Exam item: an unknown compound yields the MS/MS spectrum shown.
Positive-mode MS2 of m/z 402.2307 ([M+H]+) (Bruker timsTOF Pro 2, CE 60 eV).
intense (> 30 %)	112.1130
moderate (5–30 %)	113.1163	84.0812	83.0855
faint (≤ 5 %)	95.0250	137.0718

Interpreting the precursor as [M+H]+ gives M = 402.2307 - 1.0073, i.e. 401.2234 Da.
Taking C21H28FN5O2 from the 58 candidates at 10 ppm (+1.8 ppm error, RDBE 10).
Product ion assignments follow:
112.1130 C7H14N+, loss of C14H15FN4O2
84.0812 C5H10N+, loss of C16H19FN4O2; tetrahydropyridinium (piperidine type)
83.0855 C6H11+, loss of C15H18FN5O2
Q: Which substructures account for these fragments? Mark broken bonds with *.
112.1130 *CN1CCCCC1C
84.0812 *C1CCCCN1*
83.0855 *CCCCC(*)C
The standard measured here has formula C21H28FN5O2 and structure CCCn1cc(C(=O)Nc2cc(NC(=O)CN3CCCCC3C)ccc2F)cn1.
